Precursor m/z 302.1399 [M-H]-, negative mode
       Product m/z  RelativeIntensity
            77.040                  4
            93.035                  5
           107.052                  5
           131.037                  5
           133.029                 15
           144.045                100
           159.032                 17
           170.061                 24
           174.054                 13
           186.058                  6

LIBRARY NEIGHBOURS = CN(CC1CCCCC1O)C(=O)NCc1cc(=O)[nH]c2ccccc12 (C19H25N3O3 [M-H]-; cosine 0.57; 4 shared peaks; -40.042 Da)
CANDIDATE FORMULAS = C17H21NO4 (+0.4 ppm), C9H23ClFN5O3 (-0.6 ppm), C10H18FN7O3 (+5.5 ppm), C7H20ClF2N9 (-8.7 ppm); 23 CHNOPSFCl formulas within 10 ppm
FORMULA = C17H21NO4
SMILES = O=C(c1ccccc1OC)N1C(C(=O)O)CC2CCCCC21
INSTRUMENT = Bruker timsTOF Pro 2
COLLISION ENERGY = 60 eV
CCS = 173.0
